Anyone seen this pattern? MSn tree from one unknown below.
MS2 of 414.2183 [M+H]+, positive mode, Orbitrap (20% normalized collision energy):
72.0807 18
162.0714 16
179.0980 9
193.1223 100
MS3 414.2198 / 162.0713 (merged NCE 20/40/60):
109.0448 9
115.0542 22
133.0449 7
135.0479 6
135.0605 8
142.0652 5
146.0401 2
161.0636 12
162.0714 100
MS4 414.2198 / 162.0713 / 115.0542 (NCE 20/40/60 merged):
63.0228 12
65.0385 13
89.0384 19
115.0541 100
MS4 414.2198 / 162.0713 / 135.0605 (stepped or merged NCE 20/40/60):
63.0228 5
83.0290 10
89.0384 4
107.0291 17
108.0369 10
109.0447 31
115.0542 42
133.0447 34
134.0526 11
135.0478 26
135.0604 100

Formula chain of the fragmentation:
C23H29FN3O3+, minus C13H20N2O3 gives C10H9FN+, minus CH2FN gives C9H7+
C23H29FN3O3+, minus C13H20N2O3 gives C10H9FN+, minus CHN gives C9H8F+
- Which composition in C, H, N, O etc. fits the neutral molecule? C23H28FN3O3
- Proposed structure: COc1ccc(C(NC(=O)NCCc2c[nH]c3ccc(F)cc23)C(C)C)cc1OC
